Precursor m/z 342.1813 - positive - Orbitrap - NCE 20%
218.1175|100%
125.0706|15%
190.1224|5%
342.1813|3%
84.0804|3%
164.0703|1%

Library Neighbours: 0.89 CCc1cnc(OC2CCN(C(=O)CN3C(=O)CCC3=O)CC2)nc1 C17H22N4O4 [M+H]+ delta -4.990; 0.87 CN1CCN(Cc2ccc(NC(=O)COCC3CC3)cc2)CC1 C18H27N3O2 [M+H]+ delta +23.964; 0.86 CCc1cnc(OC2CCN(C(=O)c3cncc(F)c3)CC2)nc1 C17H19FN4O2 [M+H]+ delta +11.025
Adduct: [M+H]+
Candidate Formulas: C19H23N3O3 (+0.2 ppm), C12H23N9OS (-1.8 ppm), C16H27ClF3NO (+2.0 ppm), C17H28NO4P (-4.6 ppm); 20 CHNOPSFCl formulas within 5 ppm
Formula: C19H23N3O3
Smiles: Cc1cc(OC2CCCN(C(=O)COc3ccccc3)C2)nc(C)n1
